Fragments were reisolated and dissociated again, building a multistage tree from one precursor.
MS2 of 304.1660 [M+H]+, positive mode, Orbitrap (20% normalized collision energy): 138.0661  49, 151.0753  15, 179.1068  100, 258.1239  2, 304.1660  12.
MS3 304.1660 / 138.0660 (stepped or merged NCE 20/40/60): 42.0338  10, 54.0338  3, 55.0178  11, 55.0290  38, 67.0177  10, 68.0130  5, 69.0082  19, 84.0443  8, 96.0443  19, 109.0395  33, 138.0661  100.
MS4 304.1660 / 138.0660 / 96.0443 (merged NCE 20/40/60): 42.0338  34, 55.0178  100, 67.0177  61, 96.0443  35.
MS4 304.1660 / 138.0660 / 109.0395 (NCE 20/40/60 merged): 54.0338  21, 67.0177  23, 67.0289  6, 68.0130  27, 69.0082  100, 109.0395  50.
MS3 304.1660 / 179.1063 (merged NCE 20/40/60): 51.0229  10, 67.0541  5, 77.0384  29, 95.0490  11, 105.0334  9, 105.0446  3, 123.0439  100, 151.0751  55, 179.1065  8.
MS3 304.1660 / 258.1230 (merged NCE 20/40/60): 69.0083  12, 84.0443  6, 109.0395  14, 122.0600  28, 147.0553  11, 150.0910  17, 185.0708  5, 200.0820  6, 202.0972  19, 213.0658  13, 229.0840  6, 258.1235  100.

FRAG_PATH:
C16H22N3O3+, minus C10H14O2 gives C6H8N3O+, minus CH2N2 gives C5H6NO+
C16H22N3O3+, minus C10H14O2 gives C6H8N3O+, minus CH3N gives C5H5N2O+
C16H22N3O3+, minus C5H7N3O gives C11H15O2+
C16H22N3O3+, minus C2H6O gives C14H16N3O2+
Question: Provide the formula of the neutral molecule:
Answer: C16H21N3O3
Question: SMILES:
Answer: CCOc1ccc(CNc2nc(=O)cc(C)[nH]2)cc1OCC
